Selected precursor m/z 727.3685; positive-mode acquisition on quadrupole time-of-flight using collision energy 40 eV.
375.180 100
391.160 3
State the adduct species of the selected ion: [2M+Na]+
What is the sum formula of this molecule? C20H24N4O2
Annotated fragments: 375.180 C20H24N4NaO2+
